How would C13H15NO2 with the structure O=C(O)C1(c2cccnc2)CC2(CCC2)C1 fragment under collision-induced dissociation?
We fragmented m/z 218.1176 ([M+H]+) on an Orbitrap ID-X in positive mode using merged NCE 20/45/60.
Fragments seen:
218.1174 100 C13H16NO2+
150.0548 100 C8H8NO2+
144.0807 3 C10H10N+
132.0443 2 C8H6NO+
122.0599 4 C7H8NO+
120.0442 3 C7H6NO+
106.0649 7 C7H8N+
104.0493 12 C7H6N+
94.0649 3 C6H8N+
